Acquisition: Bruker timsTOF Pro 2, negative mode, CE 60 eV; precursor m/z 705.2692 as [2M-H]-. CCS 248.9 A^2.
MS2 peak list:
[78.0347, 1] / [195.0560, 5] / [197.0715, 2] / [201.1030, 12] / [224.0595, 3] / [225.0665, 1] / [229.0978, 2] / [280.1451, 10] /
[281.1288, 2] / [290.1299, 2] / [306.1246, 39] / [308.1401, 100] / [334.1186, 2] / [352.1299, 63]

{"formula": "C19H19N3O4", "fragments": "352.1299 C19H18N3O4-, 308.1401 C18H18N3O2-, 306.1246 C18H16N3O2-, 280.1451 C17H18N3O-, 201.1030 C12H13N2O-", "rdbe": "12", "smiles": "C(=O)(O)C1CCCCN1C(=O)c1cccc(NC(=O)c2cccnc2)c1"}
